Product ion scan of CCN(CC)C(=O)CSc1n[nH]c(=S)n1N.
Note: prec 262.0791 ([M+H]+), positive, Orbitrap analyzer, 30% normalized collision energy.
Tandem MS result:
strong (>30%): 74.096 188.990
medium (5-30%): 72.081 87.001 114.091 117.023 146.063 160.995
